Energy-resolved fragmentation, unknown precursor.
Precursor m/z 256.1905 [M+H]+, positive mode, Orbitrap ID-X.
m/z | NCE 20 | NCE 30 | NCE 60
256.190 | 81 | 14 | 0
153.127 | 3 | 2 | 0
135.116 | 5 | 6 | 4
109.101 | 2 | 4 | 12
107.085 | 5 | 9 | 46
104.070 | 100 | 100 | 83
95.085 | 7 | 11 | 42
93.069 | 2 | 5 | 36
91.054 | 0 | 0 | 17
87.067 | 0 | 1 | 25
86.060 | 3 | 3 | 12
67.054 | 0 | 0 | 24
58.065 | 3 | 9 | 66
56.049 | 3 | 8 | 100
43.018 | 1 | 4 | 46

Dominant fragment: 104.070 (C4H10NO2+) at low energy, 56.049 (C3H6N+) at high energy.
1. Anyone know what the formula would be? C14H25NO3
2. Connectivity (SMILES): C1COCC[N+]1([O-])C1CC(C(=C)C)CCC1(C)O
